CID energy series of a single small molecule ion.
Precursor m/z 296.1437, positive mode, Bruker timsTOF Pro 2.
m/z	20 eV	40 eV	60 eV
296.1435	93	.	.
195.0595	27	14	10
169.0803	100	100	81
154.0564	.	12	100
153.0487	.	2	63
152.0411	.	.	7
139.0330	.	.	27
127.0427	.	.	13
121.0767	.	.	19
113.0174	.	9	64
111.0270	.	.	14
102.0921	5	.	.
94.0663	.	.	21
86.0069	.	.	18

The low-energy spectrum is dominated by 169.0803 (C8H13N2S+), the high-energy spectrum by 154.0564 (C7H10N2S+).
Which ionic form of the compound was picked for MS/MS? [M+H]+
Exercise: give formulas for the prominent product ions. 195.0595 C9H11N2OS+, 169.0803 C8H13N2S+, 154.0564 C7H10N2S+, 153.0487 C7H9N2S+, 139.0330 C6H7N2S+, 113.0174 C4H5N2S+, 94.0663 C6H8N+
Which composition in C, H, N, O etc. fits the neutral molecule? C14H21N3O2S
Candidate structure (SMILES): CC1OCCC1NC(=O)Nc1nc2c(s1)CCC2(C)C
